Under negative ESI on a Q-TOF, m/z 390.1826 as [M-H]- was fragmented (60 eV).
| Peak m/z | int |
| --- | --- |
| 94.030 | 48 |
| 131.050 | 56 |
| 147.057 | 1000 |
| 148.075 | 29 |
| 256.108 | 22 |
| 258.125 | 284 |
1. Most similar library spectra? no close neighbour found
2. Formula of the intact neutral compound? C23H25N3O3
3. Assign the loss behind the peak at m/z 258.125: C9H8O
4. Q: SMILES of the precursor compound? Cc1nc2ccc(NC(=O)C3CCN(C(=O)CCc4ccccc4)CC3)cc2o1
